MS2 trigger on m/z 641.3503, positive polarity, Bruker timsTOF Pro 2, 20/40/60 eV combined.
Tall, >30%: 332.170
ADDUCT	[2M+Na]+
FORMULA	C14H23N5O3
FRAGMENTS	332.170 C14H23N5NaO3+
